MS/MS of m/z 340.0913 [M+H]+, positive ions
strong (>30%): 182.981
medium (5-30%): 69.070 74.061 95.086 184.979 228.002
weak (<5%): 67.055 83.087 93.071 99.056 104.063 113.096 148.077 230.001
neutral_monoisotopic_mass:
339.0834
Formula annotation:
C16H22BrNO2
Molecular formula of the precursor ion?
C16H23BrNO2+
What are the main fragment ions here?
228.002 C9H11BrNO+, 182.981 C8H8Br+, 95.086 C7H11+
From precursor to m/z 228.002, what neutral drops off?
C7H12O
Title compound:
2-(2-bromo-4-methylphenyl)-N-(2,2-dimethyloxan-4-yl)acetamide
Structure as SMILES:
Cc1ccc(CC(=O)NC2CCOC(C)(C)C2)c(Br)c1
Instrument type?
Bruker timsTOF Pro 2
Which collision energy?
40 eV
Collision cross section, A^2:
169.8
